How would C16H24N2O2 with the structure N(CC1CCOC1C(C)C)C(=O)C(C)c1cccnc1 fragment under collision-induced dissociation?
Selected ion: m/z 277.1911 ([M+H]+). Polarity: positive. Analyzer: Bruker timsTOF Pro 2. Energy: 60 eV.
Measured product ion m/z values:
77.039;9 C6H5+,78.034;14 C5H4N+,79.042;13 C5H5N+,79.054;6 C6H7+,106.065;100 C7H8N+,134.060;6 C8H8NO+
